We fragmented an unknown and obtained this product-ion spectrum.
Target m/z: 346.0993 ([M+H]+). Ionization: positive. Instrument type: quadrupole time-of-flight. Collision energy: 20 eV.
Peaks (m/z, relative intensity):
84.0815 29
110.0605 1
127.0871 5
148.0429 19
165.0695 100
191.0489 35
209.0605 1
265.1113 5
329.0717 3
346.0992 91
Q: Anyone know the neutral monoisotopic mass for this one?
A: 345.0914
Q: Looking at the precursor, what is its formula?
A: C14H21ClN3O3S+
Q: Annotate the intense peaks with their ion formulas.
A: 165.0695 C5H13N2O2S+, 148.0429 C5H10NO2S+, 84.0815 C5H10N+
Q: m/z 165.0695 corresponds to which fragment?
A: C5H13N2O2S+
Q: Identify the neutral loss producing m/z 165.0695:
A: C9H8ClNO
Q: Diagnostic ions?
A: 84.0815 = tetrahydropyridinium (piperidine type)
Q: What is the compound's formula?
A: C14H20ClN3O3S
Q: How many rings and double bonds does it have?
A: 6
Q: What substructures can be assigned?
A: sulfonamide, urea, benzene ring, piperidine, aryl chloride
Q: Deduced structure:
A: NS(=O)(=O)C1CCCN(C(=O)NCCc2cccc(Cl)c2)C1
Q: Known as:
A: N-[2-(3-chlorophenyl)ethyl]-3-sulfamoylpiperidine-1-carboxamide
